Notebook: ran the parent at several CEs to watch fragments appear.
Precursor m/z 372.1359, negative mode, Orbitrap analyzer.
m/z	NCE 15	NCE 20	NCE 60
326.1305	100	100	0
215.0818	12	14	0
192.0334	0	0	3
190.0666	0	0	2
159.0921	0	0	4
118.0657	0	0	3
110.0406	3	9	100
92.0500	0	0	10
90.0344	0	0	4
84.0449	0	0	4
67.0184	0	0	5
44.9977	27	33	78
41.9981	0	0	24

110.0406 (C6H5FN-) becomes the base peak at high energy, while 326.1305 (C18H17FN3O2-) holds that role at low energy.
ADDUCT: [M+HCOO]-
FORMULA: C18H18FN3O2
SMILES: O=C(Nc1cccc(F)c1)NC1CCCN(c2ccccc2)C1=O
